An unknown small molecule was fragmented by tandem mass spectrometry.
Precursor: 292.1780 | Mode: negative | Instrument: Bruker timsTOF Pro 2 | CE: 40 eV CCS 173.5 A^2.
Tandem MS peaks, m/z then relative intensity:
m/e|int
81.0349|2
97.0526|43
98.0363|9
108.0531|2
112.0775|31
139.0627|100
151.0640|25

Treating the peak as [M-H]- leaves a neutral of 292.1780 + 1.0073 = 293.1853 Da.
Within 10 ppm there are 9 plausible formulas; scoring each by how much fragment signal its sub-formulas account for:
C14H23N5O2 +0.3 ppm, 100%
C14H31NOS2 +1.9 ppm, 94%
C12H28N3O3P -5.3 ppm, 100%
Tied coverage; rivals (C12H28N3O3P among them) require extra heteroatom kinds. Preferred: C14H23N5O2, +0.3 ppm, RDBE 6.
Taking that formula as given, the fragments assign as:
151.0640 C6H7N4O-, loss of C8H15NO
139.0627 C5H7N4O-, loss of C9H15NO
112.0775 C6H10NO-, loss of C8H12N4O
97.0526 C3H5N4-, loss of C11H17NO2
All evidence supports C14H23N5O2 with the connectivity CCn1cnnc1CNC(=O)CCNC(=O)C1CCCC1.
